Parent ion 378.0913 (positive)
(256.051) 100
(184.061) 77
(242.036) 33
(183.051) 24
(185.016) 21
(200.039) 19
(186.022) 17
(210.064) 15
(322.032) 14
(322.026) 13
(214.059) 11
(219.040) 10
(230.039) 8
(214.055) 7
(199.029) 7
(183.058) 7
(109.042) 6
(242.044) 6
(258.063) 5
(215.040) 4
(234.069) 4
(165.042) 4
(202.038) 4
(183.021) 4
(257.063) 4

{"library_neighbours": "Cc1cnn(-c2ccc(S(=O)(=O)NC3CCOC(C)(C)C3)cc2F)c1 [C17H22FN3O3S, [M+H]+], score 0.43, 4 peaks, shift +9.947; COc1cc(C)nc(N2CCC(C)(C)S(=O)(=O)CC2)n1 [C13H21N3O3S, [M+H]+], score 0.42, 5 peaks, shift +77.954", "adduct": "[M+Na]+", "candidate_formulas": "C13H23FNO5PS (+0.6 ppm), C15H21N3O3S2 (-1.0 ppm), C12H22NO9P (-3.2 ppm); 89 CHNOPSFCl formulas within 10 ppm", "formula": "C15H21N3O3S2", "smiles": "CSc1nc(C(=O)NCCS(=O)(=O)C(C)(C)C)c2ccccn12", "instrument": "Bruker timsTOF Pro 2", "collision_energy": "40 eV", "ccs": "191.3"}
